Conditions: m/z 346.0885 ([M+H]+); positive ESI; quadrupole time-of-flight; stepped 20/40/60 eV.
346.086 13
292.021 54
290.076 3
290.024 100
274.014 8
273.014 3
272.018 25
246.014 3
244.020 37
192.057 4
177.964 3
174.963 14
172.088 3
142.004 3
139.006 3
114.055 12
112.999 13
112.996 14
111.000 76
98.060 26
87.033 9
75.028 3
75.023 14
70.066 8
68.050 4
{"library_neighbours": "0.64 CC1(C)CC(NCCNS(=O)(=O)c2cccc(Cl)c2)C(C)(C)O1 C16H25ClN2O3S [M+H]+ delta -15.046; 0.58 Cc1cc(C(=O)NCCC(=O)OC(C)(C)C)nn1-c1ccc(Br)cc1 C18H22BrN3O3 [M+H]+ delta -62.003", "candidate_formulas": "C15H20ClNO4S (+3.1 ppm), C19H9F2N5 (-4.0 ppm), C7H16ClF4N5O4 (-4.3 ppm), C11H18F2NO7P (+6.7 ppm); 87 CHNOPSFCl formulas within 10 ppm", "formula": "C15H20ClNO4S", "fragments": "290.024 C11H13ClNO4S+, 272.018 C11H11ClNO3S+, 244.020 C10H11ClNO2S+, 174.963 C6H4ClO2S+, 114.055 C5H8NO2+, 111.000 C6H4Cl+, 98.060 C5H8NO+, 75.023 C6H3+", "smiles": "c1cccc(Cl)c1S(=O)(=O)N1CCC(C(=O)OC(C)(C)C)C1"}
